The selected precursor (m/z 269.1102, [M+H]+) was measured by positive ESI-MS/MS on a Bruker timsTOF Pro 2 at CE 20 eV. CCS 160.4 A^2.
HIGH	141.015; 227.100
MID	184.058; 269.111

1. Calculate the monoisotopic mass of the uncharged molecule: 268.1023
2. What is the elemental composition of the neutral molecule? C13H14F2N2O2
3. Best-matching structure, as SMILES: CC(=O)N1CCN(C(=O)c2ccc(F)cc2F)CC1
4. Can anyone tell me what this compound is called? 1-[4-(2,4-difluorobenzoyl)piperazin-1-yl]ethan-1-one
